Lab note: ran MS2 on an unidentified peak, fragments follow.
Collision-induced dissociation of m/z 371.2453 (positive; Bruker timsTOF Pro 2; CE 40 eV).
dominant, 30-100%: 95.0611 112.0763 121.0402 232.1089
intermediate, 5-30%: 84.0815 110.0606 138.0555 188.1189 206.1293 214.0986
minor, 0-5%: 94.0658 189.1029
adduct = [M+H]+
formula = C21H30N4O2
smiles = O=C(Nc1ccccn1)C1CCN(C(=O)NCCC2CC3CCC2C3)CC1
